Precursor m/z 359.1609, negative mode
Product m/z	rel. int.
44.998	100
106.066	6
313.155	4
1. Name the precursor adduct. [M+HCOO]-
2. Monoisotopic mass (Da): 314.1630
3. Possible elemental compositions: C16H24F2N2S (-0.4 ppm), C15H26ClF3O (+0.9 ppm), C18H22N2O3 (-1.1 ppm); 18 CHNOPSFCl formulas within 5 ppm
4. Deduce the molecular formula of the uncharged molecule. C18H22N2O3
5. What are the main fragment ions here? 313.155 C18H21N2O3-; 106.066 C7H8N-
6. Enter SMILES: COc1ccccc1C(CNC(=O)Nc1cccc(C)c1)OC
7. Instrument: Orbitrap ID-X
8. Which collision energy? stepped or merged NCE 15/20/60
